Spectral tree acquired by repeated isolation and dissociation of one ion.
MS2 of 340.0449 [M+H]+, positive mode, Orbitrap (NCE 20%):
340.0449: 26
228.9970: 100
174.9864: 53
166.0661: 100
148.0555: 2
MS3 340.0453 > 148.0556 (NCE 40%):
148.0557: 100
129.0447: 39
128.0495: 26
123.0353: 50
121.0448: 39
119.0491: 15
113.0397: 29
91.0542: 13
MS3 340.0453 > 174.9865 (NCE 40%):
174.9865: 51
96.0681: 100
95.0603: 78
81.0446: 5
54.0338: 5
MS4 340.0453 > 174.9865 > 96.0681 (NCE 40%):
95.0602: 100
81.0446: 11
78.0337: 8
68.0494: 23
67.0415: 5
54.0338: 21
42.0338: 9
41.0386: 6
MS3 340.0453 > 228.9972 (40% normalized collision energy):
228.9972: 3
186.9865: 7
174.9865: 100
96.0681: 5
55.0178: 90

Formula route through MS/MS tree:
C14H16BrFN3O+ -(C5H9BrN2O)-> C9H7FN+
C14H16BrFN3O+ -(C9H8FNO)-> C5H8BrN2+ -(Br)-> C5H8N2+
C14H16BrFN3O+ -(C6H6FN)-> C8H10BrN2O+
- State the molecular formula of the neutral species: C14H15BrFN3O
- Top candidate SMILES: Cc1nn(CCC(=O)Nc2ccc(F)cc2)c(C)c1Br
- Molecule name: 3-(4-bromo-3,5-dimethyl-1H-pyrazol-1-yl)-N-(4-fluorophenyl)propanamide
